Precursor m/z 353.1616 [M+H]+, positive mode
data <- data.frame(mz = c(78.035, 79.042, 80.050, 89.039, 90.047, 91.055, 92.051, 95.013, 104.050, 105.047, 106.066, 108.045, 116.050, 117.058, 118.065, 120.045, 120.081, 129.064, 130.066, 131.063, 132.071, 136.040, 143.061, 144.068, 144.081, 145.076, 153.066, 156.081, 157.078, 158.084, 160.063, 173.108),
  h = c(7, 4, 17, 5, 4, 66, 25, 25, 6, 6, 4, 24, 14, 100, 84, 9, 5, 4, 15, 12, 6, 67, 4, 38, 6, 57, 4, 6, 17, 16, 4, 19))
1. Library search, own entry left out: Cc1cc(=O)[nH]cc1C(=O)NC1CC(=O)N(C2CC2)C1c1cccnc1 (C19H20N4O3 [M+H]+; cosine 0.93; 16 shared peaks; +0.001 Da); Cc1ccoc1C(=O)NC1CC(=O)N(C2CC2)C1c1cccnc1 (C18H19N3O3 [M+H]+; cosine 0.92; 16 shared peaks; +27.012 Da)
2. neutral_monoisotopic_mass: 352.1535
3. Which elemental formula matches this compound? C19H20N4O3
4. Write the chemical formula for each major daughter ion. 145.076 C9H9N2+, 144.068 C9H8N2+, 136.040 C7H6NO2+, 118.065 C8H8N+, 117.058 C8H7N+
5. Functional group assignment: amide, lactam, pyridine
6. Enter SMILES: Cn1cc(C(=O)NC2CC(=O)N(C3CC3)C2c2cccnc2)ccc1=O
7. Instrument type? Bruker timsTOF Pro 2
8. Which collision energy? 60 eV
9. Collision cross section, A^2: 196.6
